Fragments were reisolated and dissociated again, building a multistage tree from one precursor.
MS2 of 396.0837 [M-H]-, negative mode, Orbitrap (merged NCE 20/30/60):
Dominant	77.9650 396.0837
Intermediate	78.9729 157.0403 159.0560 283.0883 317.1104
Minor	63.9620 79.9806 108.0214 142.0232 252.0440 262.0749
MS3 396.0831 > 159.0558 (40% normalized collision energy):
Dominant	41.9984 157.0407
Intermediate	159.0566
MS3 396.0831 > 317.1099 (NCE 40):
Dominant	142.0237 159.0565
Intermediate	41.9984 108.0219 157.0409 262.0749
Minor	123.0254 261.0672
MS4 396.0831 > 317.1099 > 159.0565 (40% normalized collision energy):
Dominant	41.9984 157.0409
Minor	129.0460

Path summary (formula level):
C17H16F2N3O4S- -(C8H9F2NO3S)-> C9H7N2O-
C17H16F2N3O4S- -(HNO2S)-> C17H15F2N2O2- -(C8H8F2O)-> C9H7N2O-
FORMULA: C17H17F2N3O4S
SMILES: COc1ccc(C(F)(F)C(=O)Nc2ccc3c(c2)N(S(N)(=O)=O)CC3)cc1
